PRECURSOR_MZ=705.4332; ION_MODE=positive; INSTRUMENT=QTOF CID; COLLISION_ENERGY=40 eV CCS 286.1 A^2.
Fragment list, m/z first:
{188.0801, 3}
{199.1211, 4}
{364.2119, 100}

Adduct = [2M+Na]+
Neutral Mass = 341.2216
Formula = C19H27N5O
Fragments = 364.2119 C19H27N5NaO+, 199.1211 C11H16N2Na+, 188.0801 C8H11N3NaO+
Smiles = Cc1ccccc1N1CCN(C(=O)Nc2cn(C)nc2C(C)C)CC1
